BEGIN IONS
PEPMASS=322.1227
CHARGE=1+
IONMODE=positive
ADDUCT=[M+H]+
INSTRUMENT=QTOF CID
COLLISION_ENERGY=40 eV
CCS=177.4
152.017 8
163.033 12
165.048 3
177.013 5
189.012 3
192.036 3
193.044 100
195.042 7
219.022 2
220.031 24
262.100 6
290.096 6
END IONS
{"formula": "C15H19N3O3S", "smiles": "COCc1nc(OC)c2c(C)c(C(=O)N3CCCC3)sc2n1"}
